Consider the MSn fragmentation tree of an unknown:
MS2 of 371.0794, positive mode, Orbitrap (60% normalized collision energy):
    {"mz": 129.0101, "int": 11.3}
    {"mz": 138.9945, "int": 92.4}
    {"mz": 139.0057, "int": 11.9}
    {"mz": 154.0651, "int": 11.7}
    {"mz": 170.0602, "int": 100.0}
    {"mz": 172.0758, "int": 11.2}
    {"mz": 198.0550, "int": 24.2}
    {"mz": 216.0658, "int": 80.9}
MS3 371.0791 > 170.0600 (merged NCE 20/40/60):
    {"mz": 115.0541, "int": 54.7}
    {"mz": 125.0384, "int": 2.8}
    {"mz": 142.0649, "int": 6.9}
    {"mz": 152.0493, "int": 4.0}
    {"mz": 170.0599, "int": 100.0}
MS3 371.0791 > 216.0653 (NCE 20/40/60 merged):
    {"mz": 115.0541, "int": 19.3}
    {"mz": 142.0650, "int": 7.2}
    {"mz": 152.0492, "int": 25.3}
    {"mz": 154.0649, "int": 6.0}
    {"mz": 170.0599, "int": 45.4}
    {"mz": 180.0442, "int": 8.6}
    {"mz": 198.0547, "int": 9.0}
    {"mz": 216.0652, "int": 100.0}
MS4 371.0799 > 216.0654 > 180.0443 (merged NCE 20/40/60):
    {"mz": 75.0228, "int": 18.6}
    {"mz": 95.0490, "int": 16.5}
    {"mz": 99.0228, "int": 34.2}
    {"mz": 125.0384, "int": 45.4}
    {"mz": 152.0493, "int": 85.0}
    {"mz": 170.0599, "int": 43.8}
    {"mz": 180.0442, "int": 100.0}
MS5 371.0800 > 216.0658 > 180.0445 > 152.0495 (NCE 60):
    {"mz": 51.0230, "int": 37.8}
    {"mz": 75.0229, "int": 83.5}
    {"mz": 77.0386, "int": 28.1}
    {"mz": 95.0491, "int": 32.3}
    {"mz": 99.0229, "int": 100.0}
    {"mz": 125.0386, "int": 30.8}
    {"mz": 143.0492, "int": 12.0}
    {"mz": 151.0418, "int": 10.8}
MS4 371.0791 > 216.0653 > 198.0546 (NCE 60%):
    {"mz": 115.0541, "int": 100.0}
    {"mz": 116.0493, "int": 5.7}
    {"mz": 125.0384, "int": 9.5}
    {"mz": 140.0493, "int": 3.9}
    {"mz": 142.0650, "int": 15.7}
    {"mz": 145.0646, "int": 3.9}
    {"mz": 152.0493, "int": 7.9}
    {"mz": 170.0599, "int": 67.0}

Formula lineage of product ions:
C19H16ClN2O4+ -(C8H8ClNO3)-> C11H8NO+
C19H16ClN2O4+ -(C7H6ClNO)-> C12H10NO3+ -(H4O2)-> C12H6NO+ -(CO)-> C11H6N+
C19H16ClN2O4+ -(C7H6ClNO)-> C12H10NO3+ -(H2O)-> C12H8NO2+
adduct	[M+H]+
formula	C19H15ClN2O4
smiles	O=C(NC(Cc1cc(=O)[nH]c2ccccc12)C(=O)O)c1ccc(Cl)cc1
name	rebamipide
